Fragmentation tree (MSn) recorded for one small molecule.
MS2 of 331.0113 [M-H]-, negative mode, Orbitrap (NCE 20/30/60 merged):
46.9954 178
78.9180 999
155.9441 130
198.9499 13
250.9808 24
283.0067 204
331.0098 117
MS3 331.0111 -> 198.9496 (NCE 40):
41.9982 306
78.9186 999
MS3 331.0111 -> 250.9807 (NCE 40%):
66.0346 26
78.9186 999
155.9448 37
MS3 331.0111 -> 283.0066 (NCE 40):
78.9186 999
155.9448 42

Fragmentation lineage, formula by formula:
C12H16BrN2O2S- -(C2H8OS)-> C10H8BrN2O-
C12H16BrN2O2S- -(CH4S)-> C11H12BrN2O2-
1. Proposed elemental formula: C12H17BrN2O2S
2. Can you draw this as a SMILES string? COC(CCSC)CNC(=O)c1cncc(Br)c1
